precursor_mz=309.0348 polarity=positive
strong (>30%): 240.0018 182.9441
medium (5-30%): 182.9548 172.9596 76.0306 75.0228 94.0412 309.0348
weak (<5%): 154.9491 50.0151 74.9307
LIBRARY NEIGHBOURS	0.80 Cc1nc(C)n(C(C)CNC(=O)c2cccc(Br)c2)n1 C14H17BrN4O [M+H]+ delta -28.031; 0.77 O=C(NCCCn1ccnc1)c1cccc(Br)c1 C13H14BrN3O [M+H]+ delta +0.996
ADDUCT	[M+H]+
FORMULA	C12H13BrN4O
PRECURSOR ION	C12H14BrN4O+
FRAGMENTS	240.0018 C10H11BrNO+; 182.9441 C7H4BrO+; 154.9491 C6H4Br+; 76.0306 C6H4+; 75.0228 C6H3+
RDBE	8
GROUPS	amide, benzene ring, aryl bromide
SMILES	CC(CNC(=O)c1cccc(Br)c1)n1cncn1
NAME	3-Bromo-N-(2-[1,2,4]triazol-1-yl-propyl)-benzamide
INSTRUMENT	Orbitrap ID-X, MSn scans merged into one pseudo-MS2
COLLISION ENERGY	NCE 15/20/40/60 merged
